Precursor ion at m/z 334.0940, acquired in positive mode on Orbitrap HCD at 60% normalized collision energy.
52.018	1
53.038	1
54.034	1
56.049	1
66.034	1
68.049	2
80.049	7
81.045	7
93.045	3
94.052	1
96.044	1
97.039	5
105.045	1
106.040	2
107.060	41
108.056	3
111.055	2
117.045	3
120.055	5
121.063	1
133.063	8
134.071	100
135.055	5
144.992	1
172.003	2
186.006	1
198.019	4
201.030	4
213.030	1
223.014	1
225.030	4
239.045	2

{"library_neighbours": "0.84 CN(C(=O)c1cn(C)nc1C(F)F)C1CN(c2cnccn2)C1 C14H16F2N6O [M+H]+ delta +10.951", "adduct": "[M+H]+", "formula": "C15H13F2N5S", "fragments": "225.030 C10H7F2N2S+; 201.030 C8H7F2N2S+; 198.019 C9H6F2NS+; 134.071 C7H8N3+; 133.063 C7H7N3+; 120.055 C6H6N3+; 107.060 C6H7N2+; 81.045 C4H5N2+", "rdbe": "11", "smiles": "CN(c1nc2c(F)cc(F)cc2s1)C1CN(c2cnccn2)C1"}
